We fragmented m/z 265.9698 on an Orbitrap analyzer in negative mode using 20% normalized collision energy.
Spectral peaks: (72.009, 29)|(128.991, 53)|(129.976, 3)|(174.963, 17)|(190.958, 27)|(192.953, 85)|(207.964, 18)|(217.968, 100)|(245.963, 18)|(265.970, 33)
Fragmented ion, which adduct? [M-H]-. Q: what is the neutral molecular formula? C8H7ClFNO4S. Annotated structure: O=C(O)CNS(=O)(=O)c1cc(Cl)ccc1F.
